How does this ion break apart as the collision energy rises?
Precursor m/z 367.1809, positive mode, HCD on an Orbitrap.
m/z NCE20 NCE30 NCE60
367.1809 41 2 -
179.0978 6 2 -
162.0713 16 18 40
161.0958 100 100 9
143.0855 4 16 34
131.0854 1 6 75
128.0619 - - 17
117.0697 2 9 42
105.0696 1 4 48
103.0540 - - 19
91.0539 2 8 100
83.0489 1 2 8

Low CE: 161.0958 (C11H13O+) most intense. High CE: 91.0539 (C7H7+) most intense.
What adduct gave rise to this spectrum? [M+H]+
Peak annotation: 162.0713 C10H9FN+, 161.0958 C11H13O+, 143.0855 C11H11+, 131.0854 C10H11+, 128.0619 C10H8+, 117.0697 C9H9+, 105.0696 C8H9+, 103.0540 C8H7+
Which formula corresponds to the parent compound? C22H23FN2O2
What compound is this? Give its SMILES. C1COCCC1(C(=O)NCCc1c[nH]c2ccc(F)cc12)c1ccccc1
Which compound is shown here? N-[2-(5-fluoro-1H-indol-3-yl)ethyl]-4-phenyltetrahydro-2H-pyran-4-carboxamide
